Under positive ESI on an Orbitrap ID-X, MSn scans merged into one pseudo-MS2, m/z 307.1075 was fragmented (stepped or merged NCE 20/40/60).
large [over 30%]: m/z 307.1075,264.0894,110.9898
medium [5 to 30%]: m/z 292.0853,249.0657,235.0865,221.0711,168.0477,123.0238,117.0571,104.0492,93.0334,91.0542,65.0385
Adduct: [M+H]+
Monoisotopic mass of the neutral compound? 306.1004
Formula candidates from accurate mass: C16H16F2N2S (0.0 ppm), C18H14N2O3 (-0.7 ppm), C10H18N4O5S (+1.4 ppm), C11H20ClN4O2P (-3.3 ppm), C12H20Cl2N4O (-3.9 ppm); 25 CHNOPSFCl formulas within 5 ppm
Empirical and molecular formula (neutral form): C18H14N2O3
Neutral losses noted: CH3 (a methyl radical) to 292.0853
Predicted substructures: methoxy; benzene ring; pyridine
Resolved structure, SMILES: COc1ccc(-c2nc3c(=O)n(C)c4ccccc4c3o2)cc1
Best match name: 2-(4-methoxyphenyl)-5-methyl[1,3]oxazolo[4,5-c]quinolin-4(5H)-one
